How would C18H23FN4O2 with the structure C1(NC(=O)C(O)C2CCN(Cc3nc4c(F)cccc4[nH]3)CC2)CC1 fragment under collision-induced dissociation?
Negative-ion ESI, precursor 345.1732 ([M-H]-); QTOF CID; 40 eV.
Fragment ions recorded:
112.041 (5, C5H6NO2-), 112.078 (6, C6H10NO-), 135.035 (3, C7H4FN2-), 148.045 (64, C8H5FN2-), 164.064 (21, C8H7FN3-), 197.128 (6, C10H17N2O2-), 216.095 (2, C12H11FN3-), 232.126 (20, C13H15FN3-), 242.109 (2, C14H13FN3-), 260.122 (100, C14H15FN3O-), 345.172 (8, C18H22FN4O2-)
CCS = 178.1
